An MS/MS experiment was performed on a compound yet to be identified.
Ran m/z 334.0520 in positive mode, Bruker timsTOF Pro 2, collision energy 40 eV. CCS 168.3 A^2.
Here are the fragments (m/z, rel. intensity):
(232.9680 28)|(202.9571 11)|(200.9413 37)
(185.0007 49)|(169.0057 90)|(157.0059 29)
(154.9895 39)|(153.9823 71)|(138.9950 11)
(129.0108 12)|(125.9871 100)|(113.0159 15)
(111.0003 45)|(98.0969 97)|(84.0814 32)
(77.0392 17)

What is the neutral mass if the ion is [M+H]+? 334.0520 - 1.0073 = 333.0447 Da.
88 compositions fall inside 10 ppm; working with C13H16ClNO5S (+2.9 ppm; RDBE 6).
Formulas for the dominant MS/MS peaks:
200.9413 C7H2ClO3S+, loss of C6H15NO2
185.0007 C8H6ClO3+, loss of C5H11NO2S
169.0057 C8H6ClO2+, loss of C5H11NO3S
154.9895 C7H4ClO2+, loss of C6H13NO3S
111.0003 C6H4Cl+, loss of C7H13NO5S
Verdict: N1(S(=O)(=O)c2cc(Cl)cc(C(=O)O)c2OC)CCC(C)C1 (formula C13H16ClNO5S).
